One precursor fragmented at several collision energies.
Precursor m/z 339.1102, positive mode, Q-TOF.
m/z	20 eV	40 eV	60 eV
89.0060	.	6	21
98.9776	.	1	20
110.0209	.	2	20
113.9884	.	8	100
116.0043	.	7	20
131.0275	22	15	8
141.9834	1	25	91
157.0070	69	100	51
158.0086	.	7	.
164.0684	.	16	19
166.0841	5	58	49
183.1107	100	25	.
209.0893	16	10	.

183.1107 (C7H14F3N2+) is most intense at low collision energy but is overtaken by 113.9884 (C3H2N2OS+) at high collision energy.
{"adduct": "[M+H]+", "fragments": "209.0893 C8H12F3N2O+; 183.1107 C7H14F3N2+; 166.0841 C7H11F3N+; 164.0684 C7H9F3N+; 157.0070 C5H5N2O2S+; 141.9834 C4H2N2O2S+; 131.0275 C4H7N2OS+; 113.9884 C3H2N2OS+", "formula": "C12H17F3N4O2S", "name": "3-(5-methoxy-1,3-thiazol-2-yl)-1-{[1-(2,2,2-trifluoroethyl)pyrrolidin-3-yl]methyl}urea", "smiles": "COc1cnc(NC(=O)NCC2CCN(CC(F)(F)F)C2)s1"}
